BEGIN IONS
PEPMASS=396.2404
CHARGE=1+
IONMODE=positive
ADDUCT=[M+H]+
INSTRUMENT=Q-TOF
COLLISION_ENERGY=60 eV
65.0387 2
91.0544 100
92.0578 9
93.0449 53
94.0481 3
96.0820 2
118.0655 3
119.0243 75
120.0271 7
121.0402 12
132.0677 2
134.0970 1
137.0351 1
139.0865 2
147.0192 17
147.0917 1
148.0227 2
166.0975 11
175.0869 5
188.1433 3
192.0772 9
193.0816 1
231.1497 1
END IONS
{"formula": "C22H29N5O2", "smiles": "N(C(=O)NCC1CCCN(Cc2ccccc2)C1)c1ccnc(C(=O)N(C)C)c1"}
